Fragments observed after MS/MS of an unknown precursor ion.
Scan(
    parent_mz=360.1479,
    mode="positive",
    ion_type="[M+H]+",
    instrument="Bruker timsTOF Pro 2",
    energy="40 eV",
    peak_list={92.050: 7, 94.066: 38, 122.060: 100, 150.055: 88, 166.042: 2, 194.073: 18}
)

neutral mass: 359.1401
formula: C19H22ClN3O2
groups: amide; aniline nitrogen; benzene ring; pyridine; piperidine; aryl chloride
smiles: c1c(C)ccn(CC(=O)NC2CCCN(c3ccccc3Cl)C2)c1=O
name: N-[1-(2-chlorophenyl)piperidin-3-yl]-2-(4-methyl-2-oxo-1,2-dihydropyridin-1-yl)acetamide
